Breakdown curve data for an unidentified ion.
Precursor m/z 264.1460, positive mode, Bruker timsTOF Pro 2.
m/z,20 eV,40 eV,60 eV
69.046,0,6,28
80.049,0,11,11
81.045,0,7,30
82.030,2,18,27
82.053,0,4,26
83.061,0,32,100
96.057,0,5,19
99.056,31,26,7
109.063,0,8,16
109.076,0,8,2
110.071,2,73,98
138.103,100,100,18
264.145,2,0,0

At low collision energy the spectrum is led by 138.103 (C7H12N3+); at high energy, 83.061 (C4H7N2+) takes over.
Adduct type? [M+H]+
For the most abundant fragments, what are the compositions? 138.103 C7H12N3+, 110.071 C5H8N3+, 99.056 C4H7N2O+, 96.057 C4H6N3+, 83.061 C4H7N2+, 82.053 C4H6N2+, 82.030 C4H4NO+, 81.045 C4H5N2+
Composition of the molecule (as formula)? C12H17N5O2
Annotated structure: CCn1cc(NC(C)C(=O)Nc2cc(C)no2)cn1
Which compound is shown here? 2-[(1-ethyl-1H-pyrazol-4-yl)amino]-N-(3-methyl-1,2-oxazol-5-yl)propanamide
